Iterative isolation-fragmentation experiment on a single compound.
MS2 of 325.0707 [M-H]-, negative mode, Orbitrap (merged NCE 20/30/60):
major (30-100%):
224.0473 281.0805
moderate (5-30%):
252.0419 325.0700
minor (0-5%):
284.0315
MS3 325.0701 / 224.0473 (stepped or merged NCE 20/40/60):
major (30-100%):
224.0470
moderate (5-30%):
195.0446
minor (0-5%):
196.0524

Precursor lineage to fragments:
C18H13O6-, minus C4H5O3 gives C14H8O3-
formula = C18H14O6
class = Benzenoids > Anthracenes > Anthracenecarboxylic acids and derivatives
smiles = CCCc1c(C(=O)O)cc2c(c1O)C(=O)c1c(O)cccc1C2=O
